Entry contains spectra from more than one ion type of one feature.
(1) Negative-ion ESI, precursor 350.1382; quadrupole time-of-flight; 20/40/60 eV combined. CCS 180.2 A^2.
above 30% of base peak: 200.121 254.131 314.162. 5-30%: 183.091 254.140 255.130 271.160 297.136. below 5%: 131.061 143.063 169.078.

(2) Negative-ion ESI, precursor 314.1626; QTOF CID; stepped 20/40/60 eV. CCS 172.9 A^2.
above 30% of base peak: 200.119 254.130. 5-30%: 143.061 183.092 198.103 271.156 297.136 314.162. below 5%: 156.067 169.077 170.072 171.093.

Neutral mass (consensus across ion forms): 315.1688 from 350.1382 as [M+Cl]-, 315.1699 from 314.1626 as [M-H]-
Formula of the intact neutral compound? C16H21N5O2. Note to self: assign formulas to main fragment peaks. from the [M+Cl]- precursor, 314.162 C16H20N5O2-; 297.136 C16H17N4O2-; 131.061 C8H7N2-. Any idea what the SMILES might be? NC(=O)NCCC(=O)N1CCC(c2nc3ccccc3[nH]2)CC1.
